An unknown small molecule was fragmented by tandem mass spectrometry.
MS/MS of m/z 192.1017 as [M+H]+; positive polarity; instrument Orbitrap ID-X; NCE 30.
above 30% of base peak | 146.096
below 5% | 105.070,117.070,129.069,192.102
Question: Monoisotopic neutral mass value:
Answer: 191.0946
Question: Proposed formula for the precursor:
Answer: C11H14NO2+
Question: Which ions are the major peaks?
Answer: 146.096 C10H12N+; 129.069 C10H9+
Question: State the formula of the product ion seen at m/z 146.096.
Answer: C10H12N+
Question: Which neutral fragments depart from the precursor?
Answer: CH2O2 (formic acid (or H2O + CO)) to 146.096
Question: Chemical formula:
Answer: C11H13NO2
Question: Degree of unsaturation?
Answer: 6
Question: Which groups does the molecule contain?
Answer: carboxylic acid, secondary amine, benzene ring, pyrrolidine
Question: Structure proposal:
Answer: O=C(O)C1NCCC1c1ccccc1
